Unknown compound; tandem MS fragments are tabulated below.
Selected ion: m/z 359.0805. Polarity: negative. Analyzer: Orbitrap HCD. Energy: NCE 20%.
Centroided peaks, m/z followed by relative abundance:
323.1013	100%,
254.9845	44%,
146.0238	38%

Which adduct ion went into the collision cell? [M+Cl]-. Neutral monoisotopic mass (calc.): 324.1110. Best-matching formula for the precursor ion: C18H16ClN2O4-. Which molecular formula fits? C18H16N2O4. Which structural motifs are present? lactam, alcohol, benzene ring. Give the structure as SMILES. O=C1c2ccccc2C(O)N1CCN1C(=O)c2ccccc2C1O.
